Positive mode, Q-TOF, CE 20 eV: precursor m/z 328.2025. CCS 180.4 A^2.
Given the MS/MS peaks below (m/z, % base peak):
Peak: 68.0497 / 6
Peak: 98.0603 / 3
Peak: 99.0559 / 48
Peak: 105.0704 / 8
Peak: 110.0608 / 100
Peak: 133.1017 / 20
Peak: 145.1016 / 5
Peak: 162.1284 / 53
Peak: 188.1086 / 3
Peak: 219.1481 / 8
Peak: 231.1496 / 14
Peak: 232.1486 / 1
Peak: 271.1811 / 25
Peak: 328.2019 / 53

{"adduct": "[M+H]+", "formula": "C19H25N3O2", "groups": "urea, benzene ring", "smiles": "Cc1ccccc1C1(CNC(=O)N(C)Cc2c(C)noc2C)CC1"}
